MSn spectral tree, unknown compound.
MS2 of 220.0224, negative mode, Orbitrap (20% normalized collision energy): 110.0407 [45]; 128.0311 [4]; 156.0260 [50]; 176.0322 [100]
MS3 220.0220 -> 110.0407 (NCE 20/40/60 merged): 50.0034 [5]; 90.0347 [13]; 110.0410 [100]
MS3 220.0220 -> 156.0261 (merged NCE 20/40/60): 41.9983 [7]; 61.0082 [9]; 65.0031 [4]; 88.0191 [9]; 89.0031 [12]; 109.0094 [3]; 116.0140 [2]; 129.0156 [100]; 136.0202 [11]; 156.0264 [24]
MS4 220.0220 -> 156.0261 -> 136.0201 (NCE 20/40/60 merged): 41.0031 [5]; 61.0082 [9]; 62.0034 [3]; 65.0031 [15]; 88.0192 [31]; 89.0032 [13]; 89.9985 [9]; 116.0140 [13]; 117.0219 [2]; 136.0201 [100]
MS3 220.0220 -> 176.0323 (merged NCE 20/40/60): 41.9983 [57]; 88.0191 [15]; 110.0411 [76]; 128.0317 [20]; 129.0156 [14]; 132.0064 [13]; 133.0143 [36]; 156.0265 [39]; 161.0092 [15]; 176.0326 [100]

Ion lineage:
C8H5F3NO3- -(CHFO2)-> C7H4F2NO- -(FH)-> C7H3FNO-
C8H5F3NO3- -(CO2)-> C7H5F3NO-
ADDUCT: [M-H]-
FORMULA: C8H6F3NO3
SMILES: O=C(O)Cn1cc(C(F)(F)F)ccc1=O
